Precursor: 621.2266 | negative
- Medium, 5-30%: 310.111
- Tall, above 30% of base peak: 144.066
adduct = [2M-H]-
formula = C15H18FNO5
smiles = COc1ccc(F)cc1CC(=O)N1CCOCC1CC(=O)O
instrument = Bruker timsTOF Pro 2
collision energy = 40 eV
ccs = 237.6
